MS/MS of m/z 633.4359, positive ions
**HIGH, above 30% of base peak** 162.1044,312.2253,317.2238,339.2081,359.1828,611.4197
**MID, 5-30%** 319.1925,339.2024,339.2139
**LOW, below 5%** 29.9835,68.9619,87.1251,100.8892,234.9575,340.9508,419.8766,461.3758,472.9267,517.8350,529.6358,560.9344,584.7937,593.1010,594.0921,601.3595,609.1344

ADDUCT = [2M+H]+
FORMULA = C19H28N2O2
INSTRUMENT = Bruker timsTOF Pro 2
COLLISION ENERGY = 40 eV
CCS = 245.3
